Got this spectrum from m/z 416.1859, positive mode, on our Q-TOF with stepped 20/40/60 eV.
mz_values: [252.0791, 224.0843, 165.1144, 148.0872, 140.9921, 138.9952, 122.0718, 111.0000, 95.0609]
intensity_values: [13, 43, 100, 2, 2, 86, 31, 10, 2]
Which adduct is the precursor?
[M+H]+
Suggest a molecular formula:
C21H26ClN5O2
Deduced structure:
C(=O)(C(NC(=O)c1ccc(Cl)cc1)C(C)CC)N1CCN(c2cnccn2)CC1
